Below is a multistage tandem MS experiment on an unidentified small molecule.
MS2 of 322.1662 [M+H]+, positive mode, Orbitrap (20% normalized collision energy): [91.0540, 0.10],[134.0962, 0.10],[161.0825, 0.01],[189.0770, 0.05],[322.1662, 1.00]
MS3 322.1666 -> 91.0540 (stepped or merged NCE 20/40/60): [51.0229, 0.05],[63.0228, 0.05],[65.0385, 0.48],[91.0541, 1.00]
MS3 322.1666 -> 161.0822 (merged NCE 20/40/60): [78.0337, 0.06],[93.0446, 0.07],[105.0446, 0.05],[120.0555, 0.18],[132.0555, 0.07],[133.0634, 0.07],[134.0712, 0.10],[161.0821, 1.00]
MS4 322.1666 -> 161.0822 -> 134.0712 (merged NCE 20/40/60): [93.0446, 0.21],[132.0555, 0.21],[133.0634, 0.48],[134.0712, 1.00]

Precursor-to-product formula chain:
C18H20N5O+ -(C11H13N5O)-> C7H7+
C18H20N5O+ -(C10H11NO)-> C8H9N4+ -(CHN)-> C7H8N3+
1. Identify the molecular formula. C18H19N5O
2. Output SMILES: Cn1c(N2CCN(Cc3ccccc3)C(=O)C2)nc2cccnc21
